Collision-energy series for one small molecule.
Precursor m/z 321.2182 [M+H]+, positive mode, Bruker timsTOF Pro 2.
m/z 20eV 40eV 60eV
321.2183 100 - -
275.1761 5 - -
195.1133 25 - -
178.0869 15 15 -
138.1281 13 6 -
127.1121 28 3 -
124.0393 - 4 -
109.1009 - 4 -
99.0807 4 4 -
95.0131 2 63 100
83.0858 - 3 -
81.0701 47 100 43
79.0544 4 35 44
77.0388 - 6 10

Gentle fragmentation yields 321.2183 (C18H29N2O3+) as the main ion, while stronger fragmentation makes 95.0131 (C5H3O2+) the main ion.
formula: C18H28N2O3
smiles: CCOC1CC(NC2CCN(C(=O)c3ccoc3)CC2)C1(C)C
name: N-(3-ethoxy-2,2-dimethylcyclobutyl)-1-(furan-3-carbonyl)piperidin-4-amine
